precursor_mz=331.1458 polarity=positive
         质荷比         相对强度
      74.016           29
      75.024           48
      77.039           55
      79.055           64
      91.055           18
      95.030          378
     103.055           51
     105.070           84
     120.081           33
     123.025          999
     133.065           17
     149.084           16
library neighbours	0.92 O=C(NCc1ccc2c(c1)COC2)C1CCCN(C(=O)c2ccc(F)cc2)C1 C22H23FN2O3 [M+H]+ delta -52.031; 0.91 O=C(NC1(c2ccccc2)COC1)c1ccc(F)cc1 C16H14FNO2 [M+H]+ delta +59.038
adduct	[M+H]+
formula	C18H19FN2O3
fragments	123.025 C7H4FO+; 105.070 C8H9+; 95.030 C6H4F+
groups	amide, benzene ring, pyrrolidine, furan, aryl fluoride
smiles	CC(=O)NCc1ccc(C2CCCN2C(=O)c2ccccc2F)o1
instrument	Bruker timsTOF Pro 2
collision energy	60 eV
ccs	168.2
